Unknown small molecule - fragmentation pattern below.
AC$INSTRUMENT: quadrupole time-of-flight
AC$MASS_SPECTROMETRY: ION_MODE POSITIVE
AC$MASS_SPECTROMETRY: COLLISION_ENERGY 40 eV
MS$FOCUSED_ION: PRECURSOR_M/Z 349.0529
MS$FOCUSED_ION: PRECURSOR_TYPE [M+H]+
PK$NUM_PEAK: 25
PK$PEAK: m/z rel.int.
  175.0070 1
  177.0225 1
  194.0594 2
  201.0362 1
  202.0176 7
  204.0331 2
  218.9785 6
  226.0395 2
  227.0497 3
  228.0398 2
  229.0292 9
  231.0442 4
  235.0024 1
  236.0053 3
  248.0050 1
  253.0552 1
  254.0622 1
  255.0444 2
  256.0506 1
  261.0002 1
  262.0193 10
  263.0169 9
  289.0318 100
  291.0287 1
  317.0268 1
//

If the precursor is [M+H]+, then M = 349.0529 - 1.0073 = 348.0456 Da.
Mass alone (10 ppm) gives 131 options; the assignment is C15H13ClN4O2S, error +2.4 ppm, RDBE 11.
Can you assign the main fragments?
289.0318 C13H10ClN4S+, loss of C2H4O2
263.0169 C11H8ClN4S+, loss of C4H6O2
231.0442 C11H8ClN4+, loss of C4H6O2S
229.0292 C11H6ClN4+, loss of C4H8O2S
Assigned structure c1(SC(C)C(=O)OC)ncnc2c1cnn2-c1ccc(Cl)cc1; molecular formula C15H13ClN4O2S.
